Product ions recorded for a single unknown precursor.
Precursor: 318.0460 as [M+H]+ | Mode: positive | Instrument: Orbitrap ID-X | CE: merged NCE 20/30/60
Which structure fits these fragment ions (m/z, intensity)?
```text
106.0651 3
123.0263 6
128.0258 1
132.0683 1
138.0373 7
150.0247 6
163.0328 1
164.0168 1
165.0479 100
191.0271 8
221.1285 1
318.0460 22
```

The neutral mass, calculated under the [M+H]+ assumption, is 318.0460 - 1.0073 = 317.0387 Da.
Taking C15H12ClN3OS from the 32 candidates at 5 ppm (-0.7 ppm error, RDBE 11).
Fragment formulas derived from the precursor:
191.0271 C9H7N2OS+, loss of C6H6ClN
165.0479 C8H9N2S+, loss of C7H4ClNO
150.0247 C7H6N2S+, loss of C8H7ClNO
Match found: C15H12ClN3OS / Cc1cccc2sc(NC(=O)Nc3ccc(Cl)cc3)nc12
